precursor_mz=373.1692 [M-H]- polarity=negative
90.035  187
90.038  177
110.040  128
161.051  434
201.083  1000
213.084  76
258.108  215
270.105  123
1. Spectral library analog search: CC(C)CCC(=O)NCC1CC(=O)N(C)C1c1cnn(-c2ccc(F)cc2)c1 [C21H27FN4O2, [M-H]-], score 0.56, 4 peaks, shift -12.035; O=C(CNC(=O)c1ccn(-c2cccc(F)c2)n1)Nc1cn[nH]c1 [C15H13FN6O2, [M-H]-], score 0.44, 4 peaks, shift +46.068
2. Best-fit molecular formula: C19H23FN4O3
3. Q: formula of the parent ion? C19H22FN4O3-
4. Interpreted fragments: 201.083 C12H10FN2-; 161.051 C9H6FN2-; 90.035 C6H4N-
5. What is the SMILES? COC(C)C(=O)NCC1CC(=O)N(C)C1c1cnn(-c2ccc(F)cc2)c1
6. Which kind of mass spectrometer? Bruker timsTOF Pro 2
7. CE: 40 eV
8. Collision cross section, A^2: 191.1
